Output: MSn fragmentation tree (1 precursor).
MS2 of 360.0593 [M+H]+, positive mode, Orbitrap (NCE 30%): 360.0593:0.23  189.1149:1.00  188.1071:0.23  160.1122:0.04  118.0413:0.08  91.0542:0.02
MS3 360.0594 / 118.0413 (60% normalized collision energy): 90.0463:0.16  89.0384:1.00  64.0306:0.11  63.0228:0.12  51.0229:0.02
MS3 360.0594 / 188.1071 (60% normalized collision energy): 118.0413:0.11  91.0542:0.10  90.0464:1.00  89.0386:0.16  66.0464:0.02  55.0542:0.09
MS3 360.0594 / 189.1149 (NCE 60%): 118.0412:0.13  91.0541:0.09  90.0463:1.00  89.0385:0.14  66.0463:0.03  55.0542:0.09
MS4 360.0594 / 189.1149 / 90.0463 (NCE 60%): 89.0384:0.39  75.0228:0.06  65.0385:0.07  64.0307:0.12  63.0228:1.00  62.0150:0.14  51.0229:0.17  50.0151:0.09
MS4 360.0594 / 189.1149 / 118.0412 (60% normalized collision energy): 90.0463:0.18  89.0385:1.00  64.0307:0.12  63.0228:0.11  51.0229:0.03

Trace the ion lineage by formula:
C18H19BrNO2+, minus C10H13BrNO gives C8H6O+
C18H19BrNO2+, minus C6H5BrO gives C12H14NO+
C18H19BrNO2+, minus C6H4BrO gives C12H15NO+, minus C5H9NO gives C7H6+
C18H19BrNO2+, minus C6H4BrO gives C12H15NO+, minus C4H9N gives C8H6O+
- Formula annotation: C18H18BrNO2
- Canonical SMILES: O=C(c1ccc(COc2ccc(Br)cc2)cc1)N1CCCC1
